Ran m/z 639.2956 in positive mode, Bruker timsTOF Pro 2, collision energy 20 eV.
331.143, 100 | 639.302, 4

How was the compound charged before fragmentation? [2M+Na]+. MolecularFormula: C16H21FN2O3. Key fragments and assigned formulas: 331.143 C16H21FN2NaO3+.
